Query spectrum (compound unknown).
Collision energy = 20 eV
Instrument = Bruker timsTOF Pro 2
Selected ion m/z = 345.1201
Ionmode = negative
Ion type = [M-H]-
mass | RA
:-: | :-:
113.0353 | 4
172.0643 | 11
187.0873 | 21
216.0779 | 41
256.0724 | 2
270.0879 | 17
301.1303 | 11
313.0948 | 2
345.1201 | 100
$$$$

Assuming [M-H]-, what neutral mass results? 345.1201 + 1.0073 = 346.1274 Da.
Accurate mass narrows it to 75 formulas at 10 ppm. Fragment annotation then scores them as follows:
C14H20F2N4O2S -0.4 ppm, 100%
C16H18N4O5 -1.0 ppm, 100%
C10H19N8O4P +2.0 ppm, 100%
C9H24ClN6O4P -3.3 ppm, 100%
Fragment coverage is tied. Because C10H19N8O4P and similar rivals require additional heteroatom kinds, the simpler C16H18N4O5 is chosen (-1.0 ppm; RDBE 10).
Assigned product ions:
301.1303 C15H17N4O3-, loss of carbon dioxide (CO2)
270.0879 C14H12N3O3-, loss of glycine (C2H5NO2)
216.0779 C11H10N3O2-, loss of C5H7NO3
187.0873 C11H11N2O-, loss of C5H6N2O4
172.0643 C10H8N2O-, loss of C6H9N2O4
Fragment-to-structure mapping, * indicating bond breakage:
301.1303 *CNC(=O)CNC(=O)c1ccn(-c2cc(C)ccc2OC)n1
270.0879 *C(=O)CNC(=O)c1ccn(-c2cc(C)ccc2OC)n1
187.0873 *c1ccn(-c2cc(C)ccc2OC)n1
Result: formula C16H18N4O5, SMILES N(CC(=O)NCC(=O)O)C(=O)c1ccn(-c2cc(C)ccc2OC)n1
